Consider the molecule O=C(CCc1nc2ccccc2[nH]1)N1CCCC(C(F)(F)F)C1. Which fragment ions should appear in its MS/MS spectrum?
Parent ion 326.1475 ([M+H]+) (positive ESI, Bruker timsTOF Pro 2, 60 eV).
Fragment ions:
1) 131.0610/100%
2) 145.0765/32% (C9H9N2+)
3) 104.0499/10% (C7H6N+)
4) 173.0717/9% (C10H9N2O+)
5) 92.0500/9% (C6H6N+)
6) 77.0394/3%
7) 119.0610/3%
CCS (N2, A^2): 171.7
